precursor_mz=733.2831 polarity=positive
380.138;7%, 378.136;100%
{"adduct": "[2M+Na]+", "formula": "C18H21N5OS", "fragments": "378.136 C18H21N5NaOS+", "instrument": "Bruker timsTOF Pro 2", "collision_energy": "60 eV", "ccs": "269.8"}
